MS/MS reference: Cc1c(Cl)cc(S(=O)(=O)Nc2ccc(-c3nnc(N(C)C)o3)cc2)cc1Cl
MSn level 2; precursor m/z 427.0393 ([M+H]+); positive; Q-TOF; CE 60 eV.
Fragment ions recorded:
abundant (>30%): 146.072 [C8H8N3+] 72.045 204.101 | less abundant (5-30%): 117.045 [C7H5N2+] 118.053 [C7H6N2+] 158.977 [C7H5Cl2+] 189.078 91.042 [C6H5N+] | low abundance (<5%): 177.089 159.043 105.045
Ion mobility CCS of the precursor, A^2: 207.0
